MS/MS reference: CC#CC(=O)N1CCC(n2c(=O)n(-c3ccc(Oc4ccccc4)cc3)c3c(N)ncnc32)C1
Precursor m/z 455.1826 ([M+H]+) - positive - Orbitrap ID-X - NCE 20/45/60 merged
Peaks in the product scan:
m/z 67.0177:49,68.0493:4,69.0333:4,70.0650:42,96.0443:5,123.0300:9,136.0755:69,150.0408:22,170.0727:3,183.0424:3,184.0748:3,197.0598:3,226.0722:25,227.0799:23,320.1138:100,360.1448:2,372.1446:5,389.1715:4,415.1509:2,455.1823:51
